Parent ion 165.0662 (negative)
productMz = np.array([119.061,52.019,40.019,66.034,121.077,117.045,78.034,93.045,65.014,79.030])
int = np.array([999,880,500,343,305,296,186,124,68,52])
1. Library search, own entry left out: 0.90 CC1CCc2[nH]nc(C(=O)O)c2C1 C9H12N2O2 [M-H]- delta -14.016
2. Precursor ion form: [M-H]-
3. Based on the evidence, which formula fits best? C8H10N2O2
4. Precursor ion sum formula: C8H9N2O2-
5. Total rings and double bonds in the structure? 5
6. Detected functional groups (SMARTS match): carboxylic acid, pyrazole
7. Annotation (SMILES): O=C(O)c1n[nH]c2c1CCCC2
8. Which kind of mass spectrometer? Orbitrap ID-X
9. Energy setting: NCE 60%
